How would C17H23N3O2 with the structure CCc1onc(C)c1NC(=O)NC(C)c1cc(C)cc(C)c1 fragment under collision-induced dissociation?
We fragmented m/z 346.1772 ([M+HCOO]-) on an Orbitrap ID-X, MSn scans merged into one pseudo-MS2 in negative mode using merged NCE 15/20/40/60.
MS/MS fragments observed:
# 30-100%
44.9977,300.1713,259.1449
# 5-30%
84.0453,41.9983,72.0451
# 0-5%
125.0719,100.0404
